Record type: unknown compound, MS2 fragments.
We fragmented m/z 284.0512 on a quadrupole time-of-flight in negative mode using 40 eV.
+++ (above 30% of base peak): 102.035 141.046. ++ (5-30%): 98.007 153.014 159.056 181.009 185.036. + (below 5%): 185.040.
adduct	[M-H]-
precursor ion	C14H10N3O2S-
fragments	141.046 C9H5N2-; 102.035 C7H4N-; 98.007 C4H4NS-
formula	C14H11N3O2S
smiles	N#Cc1ccc(C(=O)NCC(=O)Nc2ccsc2)cc1
